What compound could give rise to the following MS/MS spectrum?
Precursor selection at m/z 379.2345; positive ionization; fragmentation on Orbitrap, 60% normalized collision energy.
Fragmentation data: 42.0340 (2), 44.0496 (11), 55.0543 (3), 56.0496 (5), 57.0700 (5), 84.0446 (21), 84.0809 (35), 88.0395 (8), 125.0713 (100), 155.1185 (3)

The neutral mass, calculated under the [M+H]+ assumption, is 379.2345 - 1.0073 = 378.2272 Da.
Exam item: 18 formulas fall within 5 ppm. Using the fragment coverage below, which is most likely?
C12H30N10O2S -0.4 ppm, 100%
C19H30N4O4 +1.4 ppm, 100%
C16H31FN4O5 -1.7 ppm, 100%
C17H35N2O5P -3.0 ppm, 100%
C14H31ClN8O2 +3.6 ppm, 100%
Equal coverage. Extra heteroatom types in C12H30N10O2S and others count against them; C19H30N4O4 stands (+1.4 ppm, RDBE 7).
Fragments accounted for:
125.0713 C6H9N2O+, loss of C13H22N2O3
88.0395 C3H6NO2+, loss of C16H25N3O2
84.0809 C5H10N+, loss of C14H21N3O4; tetrahydropyridinium (piperidine type)
84.0446 C4H6NO+, loss of C15H25N3O3
57.0700 C4H9+, loss of C15H22N4O4; butyl cation
56.0496 C3H6N+, loss of C16H25N3O4
44.0496 C2H6N+, loss of C17H25N3O4
Fragment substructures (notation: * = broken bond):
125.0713 *Oc1cc(C)nc(C)n1
88.0395 *OC(=O)NC(*)C
84.0809 *C1CCN(*)CC1
57.0700 *C(C)(C)C
Conclusion: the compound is Cc1cc(OC2CCN(C(=O)C(C)NC(=O)OC(C)(C)C)CC2)nc(C)n1, formula C19H30N4O4.
